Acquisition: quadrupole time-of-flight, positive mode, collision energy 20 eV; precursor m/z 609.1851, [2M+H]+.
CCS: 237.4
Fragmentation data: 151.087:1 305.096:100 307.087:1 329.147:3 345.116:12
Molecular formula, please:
C15H16N2O3S
Any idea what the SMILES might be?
C(=O)(NC)c1ccc(NC(=O)CSc2ccoc2C)cc1
